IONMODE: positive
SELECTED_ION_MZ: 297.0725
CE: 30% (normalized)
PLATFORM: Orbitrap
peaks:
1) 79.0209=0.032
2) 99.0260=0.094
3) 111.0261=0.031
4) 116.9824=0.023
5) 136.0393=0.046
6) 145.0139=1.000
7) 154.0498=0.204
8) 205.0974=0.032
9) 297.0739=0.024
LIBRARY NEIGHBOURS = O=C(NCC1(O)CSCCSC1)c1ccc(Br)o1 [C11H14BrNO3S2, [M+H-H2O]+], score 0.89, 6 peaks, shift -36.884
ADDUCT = [M+H-H2O]+
CANDIDATE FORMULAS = C13H18N2O3S2 (-0.3 ppm), C11H20FO5PS (+1.5 ppm), C12H18Cl2F2N2O (-2.0 ppm), C7H16Cl2N8O2 (-4.9 ppm); 33 CHNOPSFCl formulas within 5 ppm
FORMULA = C13H18N2O3S2
GROUPS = amide; alcohol; thioether; pyridine
SMILES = c1ccc(C(=O)NCC2(O)CSCCSC2)c(=O)n1C
